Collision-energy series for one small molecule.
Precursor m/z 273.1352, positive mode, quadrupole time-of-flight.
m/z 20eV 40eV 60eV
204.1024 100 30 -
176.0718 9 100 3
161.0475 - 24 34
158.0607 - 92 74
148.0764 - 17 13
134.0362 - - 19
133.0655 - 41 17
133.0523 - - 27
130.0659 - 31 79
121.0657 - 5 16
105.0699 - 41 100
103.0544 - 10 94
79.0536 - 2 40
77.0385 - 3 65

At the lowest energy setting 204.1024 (C12H14NO2+) is the base peak; at the highest, 105.0699 (C8H9+) is.
adduct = [M+H]+
fragments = 204.1024 C12H14NO2+; 176.0718 C10H10NO2+; 158.0607 C10H8NO+; 148.0764 C9H10NO+; 134.0362 C6H4N3O+; 133.0655 C9H9O+; 133.0523 C6H5N4+; 130.0659 C9H8N+
formula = C14H16N4O2
smiles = O=C(CCn1ccnn1)N1CCc2ccc(O)cc2C1
